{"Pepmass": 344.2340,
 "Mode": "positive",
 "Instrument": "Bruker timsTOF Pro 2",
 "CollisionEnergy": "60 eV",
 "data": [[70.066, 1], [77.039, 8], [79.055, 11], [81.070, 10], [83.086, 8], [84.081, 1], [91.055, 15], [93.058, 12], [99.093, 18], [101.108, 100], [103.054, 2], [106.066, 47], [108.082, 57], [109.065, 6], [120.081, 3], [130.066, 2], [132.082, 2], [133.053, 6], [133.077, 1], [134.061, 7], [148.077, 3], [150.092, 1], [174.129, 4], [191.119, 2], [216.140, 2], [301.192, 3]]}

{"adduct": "[M+H]+", "formula": "C20H29N3O2", "smiles": "CN1CCN(C(=O)Cc2cccc(NC(=O)CC3CCCC3)c2)CC1"}
